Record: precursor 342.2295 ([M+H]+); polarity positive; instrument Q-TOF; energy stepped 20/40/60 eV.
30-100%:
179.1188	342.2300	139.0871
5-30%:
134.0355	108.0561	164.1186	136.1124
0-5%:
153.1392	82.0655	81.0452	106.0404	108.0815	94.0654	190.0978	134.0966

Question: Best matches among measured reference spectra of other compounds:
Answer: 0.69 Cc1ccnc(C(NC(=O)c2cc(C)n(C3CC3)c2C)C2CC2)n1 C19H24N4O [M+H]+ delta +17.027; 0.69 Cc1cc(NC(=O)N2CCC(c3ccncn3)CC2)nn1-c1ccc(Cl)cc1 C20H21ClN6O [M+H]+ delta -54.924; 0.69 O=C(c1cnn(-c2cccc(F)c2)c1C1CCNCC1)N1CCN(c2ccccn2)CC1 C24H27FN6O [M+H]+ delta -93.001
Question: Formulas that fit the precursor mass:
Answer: C16H28FN5O2 (-1.4 ppm), C19H27N5O (+1.9 ppm), C17H32N3O2P (-2.9 ppm); 18 CHNOPSFCl formulas within 10 ppm
Question: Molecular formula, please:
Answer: C19H27N5O
Question: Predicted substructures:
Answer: tertiary amine, nitrile, urea, piperidine, alkyne
Question: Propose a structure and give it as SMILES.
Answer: C1CN(CCC#C)CCC1NC(=O)Nc1cc(C#N)cn1C(C)(C)C
